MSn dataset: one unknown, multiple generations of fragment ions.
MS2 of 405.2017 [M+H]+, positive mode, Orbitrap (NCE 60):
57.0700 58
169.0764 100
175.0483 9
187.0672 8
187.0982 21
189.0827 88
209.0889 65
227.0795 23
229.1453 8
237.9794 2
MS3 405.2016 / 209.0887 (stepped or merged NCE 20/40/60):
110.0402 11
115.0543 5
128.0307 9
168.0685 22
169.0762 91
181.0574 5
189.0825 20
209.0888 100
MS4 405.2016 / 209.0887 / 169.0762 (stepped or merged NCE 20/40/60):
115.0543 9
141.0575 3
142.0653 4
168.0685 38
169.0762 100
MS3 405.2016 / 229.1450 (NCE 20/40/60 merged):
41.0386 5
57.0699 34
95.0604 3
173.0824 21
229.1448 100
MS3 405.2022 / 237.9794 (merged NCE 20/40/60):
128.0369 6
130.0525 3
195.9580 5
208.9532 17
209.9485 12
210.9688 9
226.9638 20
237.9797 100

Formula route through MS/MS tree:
C20H24F3N6+, minus C9H13FN4 gives C11H11F2N2+, minus F2H2 gives C11H9N2+
C20H24F3N6+, minus C7H7F3N2 gives C13H17N4+
Q: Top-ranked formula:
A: C20H23F3N6
Q: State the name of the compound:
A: 2-(4-{6-tert-butyl-[1,2,4]triazolo[4,3-b]pyridazin-3-yl}piperidin-1-yl)-3-(trifluoromethyl)pyridine
Q: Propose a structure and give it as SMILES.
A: CC(C)(C)c1ccc2nnc(C3CCN(c4ncccc4C(F)(F)F)CC3)n2n1
